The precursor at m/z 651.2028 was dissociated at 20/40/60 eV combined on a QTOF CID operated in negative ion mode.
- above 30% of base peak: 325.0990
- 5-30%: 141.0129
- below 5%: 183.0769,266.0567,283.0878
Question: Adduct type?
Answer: [2M-H]-
Question: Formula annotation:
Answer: C13H18N4O4S
Question: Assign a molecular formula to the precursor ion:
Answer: C26H35N8O8S2-
Question: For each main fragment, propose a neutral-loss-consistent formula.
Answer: 141.0129 C5H5N2OS-
Question: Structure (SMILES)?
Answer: CC(=O)Nc1nc(C(=O)NCC2(C(N)=O)CCOCC2)cs1
Question: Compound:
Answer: N-[(4-carbamoyloxan-4-yl)methyl]-2-acetamido-1,3-thiazole-4-carboxamide
